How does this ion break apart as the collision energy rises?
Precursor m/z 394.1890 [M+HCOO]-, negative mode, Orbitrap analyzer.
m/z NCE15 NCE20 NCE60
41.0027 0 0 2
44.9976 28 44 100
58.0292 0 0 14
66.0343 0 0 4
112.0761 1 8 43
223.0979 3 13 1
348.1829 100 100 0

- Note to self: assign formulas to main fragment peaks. 348.1829 C20H22N5O-, 223.0979 C13H11N4-, 58.0292 C2H4NO-
- What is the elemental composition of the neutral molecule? C20H23N5O
- SMILES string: Cc1ccc(-c2nc3cnccn3c2NCCC(=O)NCC2CC2)cc1
- Name: N-(CYCLOPROPYLMETHYL)-3-{[2-(4-METHYLPHENYL)IMIDAZO[1,2-A]PYRAZIN-3-YL]AMINO}PROPANAMIDE
